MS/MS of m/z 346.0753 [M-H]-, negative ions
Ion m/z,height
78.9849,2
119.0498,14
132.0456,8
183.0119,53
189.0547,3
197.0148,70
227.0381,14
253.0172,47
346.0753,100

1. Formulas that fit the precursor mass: C17H17NO5S (-0.5 ppm), C11H15F5N3O2P (+1.1 ppm), C15H14FN5O2S (-7.6 ppm), C13H8F3N9 (-8.4 ppm), C12H14F5NO5 (+9.7 ppm); 88 CHNOPSFCl formulas within 10 ppm
2. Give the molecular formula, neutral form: C17H17NO5S
3. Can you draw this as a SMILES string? O=C(CS(=O)(=O)Cc1cccc2c1OCCO2)Nc1ccccc1
4. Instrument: Bruker timsTOF Pro 2
5. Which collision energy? 20 eV
6. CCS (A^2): 195.6
